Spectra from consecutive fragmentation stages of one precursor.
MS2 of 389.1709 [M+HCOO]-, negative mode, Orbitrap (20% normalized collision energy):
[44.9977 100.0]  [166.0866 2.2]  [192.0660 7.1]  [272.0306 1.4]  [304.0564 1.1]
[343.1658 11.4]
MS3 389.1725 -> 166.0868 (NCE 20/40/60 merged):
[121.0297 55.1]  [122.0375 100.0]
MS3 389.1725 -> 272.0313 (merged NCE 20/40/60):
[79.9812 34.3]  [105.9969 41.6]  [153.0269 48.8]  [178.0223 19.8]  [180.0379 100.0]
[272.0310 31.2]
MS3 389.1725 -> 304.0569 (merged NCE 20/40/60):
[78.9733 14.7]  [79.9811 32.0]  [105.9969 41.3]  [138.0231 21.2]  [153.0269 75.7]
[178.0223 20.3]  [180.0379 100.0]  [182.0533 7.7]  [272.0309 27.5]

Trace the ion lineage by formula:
C20H25N2O6- -(C11H13NO4)-> C9H12NO2-
Determine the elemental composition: C19H24N2O4
Which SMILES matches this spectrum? COc1cccc(C(O)CNC(=O)NC(C)c2cccc(OC)c2)c1
